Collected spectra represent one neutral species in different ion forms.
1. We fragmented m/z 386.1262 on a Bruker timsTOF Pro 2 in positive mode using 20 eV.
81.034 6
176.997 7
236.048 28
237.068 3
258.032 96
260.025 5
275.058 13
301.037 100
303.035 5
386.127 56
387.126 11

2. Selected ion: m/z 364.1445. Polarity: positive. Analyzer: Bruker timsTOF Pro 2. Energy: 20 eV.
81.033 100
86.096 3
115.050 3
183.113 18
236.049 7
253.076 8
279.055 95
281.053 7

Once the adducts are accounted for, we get 363.1370 from 386.1262 as [M+Na]+, 363.1372 from 364.1445 as [M+H]+.
Which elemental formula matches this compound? C16H21N5O3S. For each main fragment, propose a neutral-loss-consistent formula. from the [M+H]+ precursor, 279.055 C11H11N4O3S+, 253.076 C10H13N4O2S+, 236.049 C10H10N3O2S+, 183.113 C9H15N2O2+, 81.033 C5H5O+. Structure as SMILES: n1ncn(Cc2ccco2)c1SC(C)C(=O)NC(=O)NC1CCCC1.
